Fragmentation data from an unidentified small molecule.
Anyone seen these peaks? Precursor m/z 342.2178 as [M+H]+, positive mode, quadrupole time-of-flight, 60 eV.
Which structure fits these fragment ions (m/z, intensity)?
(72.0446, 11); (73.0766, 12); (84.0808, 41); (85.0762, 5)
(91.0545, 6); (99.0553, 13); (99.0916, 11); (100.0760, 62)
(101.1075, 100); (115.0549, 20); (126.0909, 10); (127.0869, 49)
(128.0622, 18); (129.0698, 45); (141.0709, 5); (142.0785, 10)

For [M+H]+ the neutral molecule weighs 342.2178 - 1.0073 = 341.2105.
formula_candidates=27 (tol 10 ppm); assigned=C20H27N3O2; error=+0.6 ppm; rdbe=9
Product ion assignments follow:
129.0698 C10H9+, loss of C10H19N3O2
128.0622 C10H8+, loss of C10H20N3O2
127.0869 C6H11N2O+, loss of C14H17NO
115.0549 C9H7+, loss of C11H21N3O2
101.1075 C5H13N2+, loss of C15H15NO2
100.0760 C5H10NO+, loss of C15H18N2O
99.0553 C4H7N2O+, loss of C16H21NO
84.0808 C5H10N+, loss of C15H18N2O2
73.0766 C3H9N2+, loss of C17H19NO2
Observed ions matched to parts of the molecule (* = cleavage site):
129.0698 *CC1(*)CCc2ccccc21
128.0622 *CC1(*)CCc2ccccc21
115.0549 *C1(*)CCc2ccccc21
101.1075 *N1CCCN(*)CC1
Answer: C20H27N3O2, N1(C(=O)NCC2CC23CCc2ccccc23)CCCN(C(C)=O)CC1
Isomers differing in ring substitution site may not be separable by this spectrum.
